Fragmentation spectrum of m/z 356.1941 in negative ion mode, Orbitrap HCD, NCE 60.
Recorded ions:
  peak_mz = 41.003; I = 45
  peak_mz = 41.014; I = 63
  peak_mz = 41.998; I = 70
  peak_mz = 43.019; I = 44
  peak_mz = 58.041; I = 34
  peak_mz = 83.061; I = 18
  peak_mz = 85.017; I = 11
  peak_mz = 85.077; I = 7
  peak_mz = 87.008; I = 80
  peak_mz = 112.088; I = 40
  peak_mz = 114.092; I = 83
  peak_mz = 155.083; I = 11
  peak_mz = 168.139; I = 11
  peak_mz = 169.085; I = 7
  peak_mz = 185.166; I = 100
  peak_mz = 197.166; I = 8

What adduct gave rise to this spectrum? [M-H]-. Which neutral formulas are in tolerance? C15H27N5O5 (+0.4 ppm), C16H23N9O (-3.3 ppm), C16H28FN5OS (+4.2 ppm); 18 CHNOPSFCl formulas within 5 ppm. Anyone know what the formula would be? C15H27N5O5. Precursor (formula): C15H26N5O5-. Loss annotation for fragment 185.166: C5H5N3O4. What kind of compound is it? Organoheterocyclic compounds > Epoxides > Oxirane carboxylic acids and derivatives. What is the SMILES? CC(C)CC(NC(=O)C1OC1C(=O)O)C(=O)NCCCCN=C(N)N.
